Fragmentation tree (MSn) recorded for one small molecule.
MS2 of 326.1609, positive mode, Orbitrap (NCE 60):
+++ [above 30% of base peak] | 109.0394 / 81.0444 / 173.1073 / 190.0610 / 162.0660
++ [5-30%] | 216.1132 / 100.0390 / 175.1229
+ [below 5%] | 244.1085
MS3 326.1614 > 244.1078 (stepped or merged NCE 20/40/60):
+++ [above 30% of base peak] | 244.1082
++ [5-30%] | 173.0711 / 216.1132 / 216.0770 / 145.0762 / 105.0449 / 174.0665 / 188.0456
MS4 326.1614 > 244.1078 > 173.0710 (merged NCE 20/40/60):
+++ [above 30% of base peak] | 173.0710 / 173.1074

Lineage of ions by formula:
C17H20N5O2+ -(C4H6N2)-> C13H14N3O2+ -(C3H5NO)-> C10H9N2O+
{"adduct": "[M+H]+", "formula": "C17H19N5O2", "smiles": "NC(=O)c1ccc(N2CCCCC2)c(NC(=O)c2ccnnc2)c1"}
